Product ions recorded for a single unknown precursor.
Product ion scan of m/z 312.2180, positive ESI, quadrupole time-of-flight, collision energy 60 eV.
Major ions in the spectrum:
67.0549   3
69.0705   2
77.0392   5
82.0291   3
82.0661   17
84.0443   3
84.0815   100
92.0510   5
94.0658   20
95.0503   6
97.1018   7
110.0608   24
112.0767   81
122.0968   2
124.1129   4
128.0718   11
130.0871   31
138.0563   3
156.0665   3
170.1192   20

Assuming [M+H]+, subtracting the adduct gives 312.2180 - 1.0073 = 311.2107 Da for the neutral.
10 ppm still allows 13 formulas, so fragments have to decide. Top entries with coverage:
C18H25N5 -0.9 ppm, 49%
C17H29NO4 +3.4 ppm, 100%
C15H26FN5O -4.5 ppm, 89%
C17H30ClN3 -6.8 ppm, 47%
Anyone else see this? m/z 170.1192 fits C9H16NO2+ from C17H29NO4 but nothing from C15H26FN5O.
Fragment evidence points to C17H29NO4; deviation +3.4 ppm, 4 rings plus double bonds.
Can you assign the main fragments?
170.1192 C9H16NO2+, loss of C8H14O2
130.0871 C6H12NO2+, loss of C11H18O2
112.0767 C6H10NO+, loss of C11H20O3
110.0608 C6H8NO+, loss of C11H22O3
94.0658 C6H8N+, loss of C11H22O4
84.0815 C5H10N+, loss of C12H20O4; tetrahydropyridinium (piperidine type)
82.0661 C5H8N+, loss of C12H22O4
These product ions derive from CCC(OC1CCCC(C)C1)C(=O)N1CCC(C(=O)O)CC1, molecular formula C17H29NO4.
